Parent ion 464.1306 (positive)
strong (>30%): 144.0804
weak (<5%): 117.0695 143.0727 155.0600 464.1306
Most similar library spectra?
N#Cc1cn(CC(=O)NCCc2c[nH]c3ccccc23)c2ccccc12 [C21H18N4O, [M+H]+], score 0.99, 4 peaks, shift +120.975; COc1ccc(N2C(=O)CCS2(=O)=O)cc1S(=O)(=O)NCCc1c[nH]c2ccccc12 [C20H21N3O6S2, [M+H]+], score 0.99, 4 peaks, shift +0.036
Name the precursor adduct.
[M+H]+
What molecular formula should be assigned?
C21H25N3O5S2
SMILES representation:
COc1ccc(N2CCCCS2(=O)=O)cc1S(=O)(=O)NCCc1c[nH]c2ccccc12
Instrument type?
Orbitrap ID-X
Collision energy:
stepped or merged NCE 20/30/60
